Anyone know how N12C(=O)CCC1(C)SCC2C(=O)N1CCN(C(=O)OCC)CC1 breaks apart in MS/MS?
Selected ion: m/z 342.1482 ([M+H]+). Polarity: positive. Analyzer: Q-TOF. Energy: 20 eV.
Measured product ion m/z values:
{342.1484 = 25%, 324.1382 = 6%, 296.1073 = 5%, 245.0943 = 8%, 186.0395 = 4%, 184.0435 = 58%, 159.1131 = 16%, 158.0444 = 5%, 156.0485 = 100%, 98.0606 = 6%}
